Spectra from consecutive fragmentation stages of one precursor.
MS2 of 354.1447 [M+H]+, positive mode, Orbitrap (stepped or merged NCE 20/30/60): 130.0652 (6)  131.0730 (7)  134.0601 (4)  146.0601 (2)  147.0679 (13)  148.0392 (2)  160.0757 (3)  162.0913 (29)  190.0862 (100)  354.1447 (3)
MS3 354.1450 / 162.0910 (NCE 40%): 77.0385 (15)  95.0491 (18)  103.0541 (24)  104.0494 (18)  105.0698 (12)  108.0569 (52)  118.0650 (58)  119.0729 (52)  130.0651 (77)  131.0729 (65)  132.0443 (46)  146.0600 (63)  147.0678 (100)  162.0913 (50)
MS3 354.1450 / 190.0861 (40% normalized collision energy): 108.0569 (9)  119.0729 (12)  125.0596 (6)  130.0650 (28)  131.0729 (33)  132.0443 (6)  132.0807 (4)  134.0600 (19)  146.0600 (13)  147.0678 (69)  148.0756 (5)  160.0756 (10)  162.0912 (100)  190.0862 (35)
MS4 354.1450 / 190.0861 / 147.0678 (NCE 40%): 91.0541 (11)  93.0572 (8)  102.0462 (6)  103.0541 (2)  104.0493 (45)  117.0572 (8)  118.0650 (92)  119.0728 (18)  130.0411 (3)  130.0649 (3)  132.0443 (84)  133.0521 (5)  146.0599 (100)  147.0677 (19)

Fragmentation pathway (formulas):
C19H20N3O4+, minus C9H8N2O3 gives C10H12NO+
C19H20N3O4+, minus C8H8N2O2 gives C11H12NO2+, minus C2H3O gives C9H9NO+
1. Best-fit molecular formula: C19H19N3O4
2. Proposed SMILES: COc1cccc(N2CC(NC(=O)c3cccc(C(N)=O)c3)CC2=O)c1
